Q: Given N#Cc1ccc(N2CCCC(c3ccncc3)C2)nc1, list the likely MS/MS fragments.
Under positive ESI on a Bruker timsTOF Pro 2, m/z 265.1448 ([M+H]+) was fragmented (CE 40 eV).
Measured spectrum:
s above 30% of base peak:
120.0813
m 5-30%:
117.0579, 118.0650, 130.0658, 132.0812, 146.0720
w below 5%:
80.0501, 91.0546, 92.0497, 103.0298, 104.0501, 105.0457, 105.0575, 115.0549, 132.0564, 144.0815
CCS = 170.6
